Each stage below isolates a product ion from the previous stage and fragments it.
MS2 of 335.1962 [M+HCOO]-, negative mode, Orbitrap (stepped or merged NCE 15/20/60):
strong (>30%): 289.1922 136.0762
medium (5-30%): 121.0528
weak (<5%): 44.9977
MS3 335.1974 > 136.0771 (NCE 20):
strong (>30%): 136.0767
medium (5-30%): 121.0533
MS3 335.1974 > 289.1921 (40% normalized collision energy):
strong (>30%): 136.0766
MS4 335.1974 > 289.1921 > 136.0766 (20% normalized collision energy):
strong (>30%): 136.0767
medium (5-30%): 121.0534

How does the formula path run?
C18H27N2O4- -(C10H17NO3)-> C8H10NO-
C18H27N2O4- -(CH2O2)-> C17H25N2O2- -(C9H15NO)-> C8H10NO-
formula	C17H26N2O2
smiles	CCc1ccc(O)c(NC(=O)CC(C)C2CCCNC2)c1
